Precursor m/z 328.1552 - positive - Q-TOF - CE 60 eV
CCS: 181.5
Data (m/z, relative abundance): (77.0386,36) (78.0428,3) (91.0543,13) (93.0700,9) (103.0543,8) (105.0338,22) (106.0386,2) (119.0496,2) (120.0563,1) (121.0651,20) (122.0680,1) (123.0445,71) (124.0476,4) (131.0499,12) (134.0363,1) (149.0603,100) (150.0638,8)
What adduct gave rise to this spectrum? [M+H]+. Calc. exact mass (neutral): 327.1471. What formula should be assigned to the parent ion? C19H22NO4+. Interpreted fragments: 149.0603 C9H9O2+, 131.0499 C9H7O+, 123.0445 C7H7O2+, 121.0651 C8H9O+, 105.0338 C7H5O+, 93.0700 C7H9+, 91.0543 C7H7+, 77.0386 C6H5+. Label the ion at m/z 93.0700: C7H9+. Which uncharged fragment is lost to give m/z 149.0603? C10H13NO2. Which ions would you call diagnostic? 105.0338 = benzoyl; 91.0543 = benzyl/tropylium; 77.0386 = phenyl. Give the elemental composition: C19H21NO4. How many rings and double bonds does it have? 10. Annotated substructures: ester; methoxy; tertiary amine; benzene ring. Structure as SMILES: COC(=O)c1cccc(CN(C)Cc2ccc3c(c2)OCCO3)c1.
